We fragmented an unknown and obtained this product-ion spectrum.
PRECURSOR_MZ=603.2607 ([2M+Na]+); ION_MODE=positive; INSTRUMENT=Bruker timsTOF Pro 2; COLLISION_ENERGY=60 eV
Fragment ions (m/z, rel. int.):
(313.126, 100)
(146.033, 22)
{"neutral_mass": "290.1354", "formula": "C12H17F3N4O", "groups": "urea; pyrrolidine; pyrazole; trifluoromethyl", "smiles": "Cn1ccc(NC(=O)N2CCC(C(F)(F)F)C2(C)C)n1", "name": "2,2-dimethyl-N-(1-methyl-1H-pyrazol-3-yl)-3-(trifluoromethyl)pyrrolidine-1-carboxamide"}
